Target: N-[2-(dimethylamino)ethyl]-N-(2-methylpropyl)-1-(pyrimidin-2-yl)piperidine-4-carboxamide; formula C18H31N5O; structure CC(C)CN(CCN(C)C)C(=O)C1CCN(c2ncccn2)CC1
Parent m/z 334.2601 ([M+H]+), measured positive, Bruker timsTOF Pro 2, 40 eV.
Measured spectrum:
    100.1124 (65)
    112.0763 (50)
    138.0921 (27)
    160.0874 (22)
    172.0878 (84)
    233.1405 (47)
    289.2029 (100)
CCS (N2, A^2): 189.9
